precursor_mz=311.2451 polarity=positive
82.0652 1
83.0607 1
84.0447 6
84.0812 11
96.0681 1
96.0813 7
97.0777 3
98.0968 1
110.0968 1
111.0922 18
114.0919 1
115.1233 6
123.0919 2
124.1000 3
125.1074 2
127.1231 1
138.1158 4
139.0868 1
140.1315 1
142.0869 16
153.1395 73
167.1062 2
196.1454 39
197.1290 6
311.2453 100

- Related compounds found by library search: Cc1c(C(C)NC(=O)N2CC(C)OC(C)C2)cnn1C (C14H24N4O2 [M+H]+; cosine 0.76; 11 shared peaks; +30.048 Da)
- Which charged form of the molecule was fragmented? [M+H]+
- Best-fit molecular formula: C16H30N4O2
- Main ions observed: 196.1454 C10H18N3O+; 153.1395 C9H17N2+; 111.0922 C6H11N2+
- Structural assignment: C1(N2CCN(CC)CC2)CN(C(=O)N2CC(C)OC(C)C2)C1
- Instrument: Bruker timsTOF Pro 2
- Which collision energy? 20/40/60 eV combined
- CCS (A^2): 179.7
